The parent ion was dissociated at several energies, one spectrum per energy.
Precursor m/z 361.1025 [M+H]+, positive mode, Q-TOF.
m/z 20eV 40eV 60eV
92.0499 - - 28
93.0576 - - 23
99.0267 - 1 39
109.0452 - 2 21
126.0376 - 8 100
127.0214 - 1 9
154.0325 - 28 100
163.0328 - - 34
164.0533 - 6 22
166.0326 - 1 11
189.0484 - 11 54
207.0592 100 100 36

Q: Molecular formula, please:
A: C18H17FN2O3S
Q: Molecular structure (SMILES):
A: Cc1sc2nc(C(C)OC(=O)Cc3ccc(F)cc3)[nH]c(=O)c2c1C
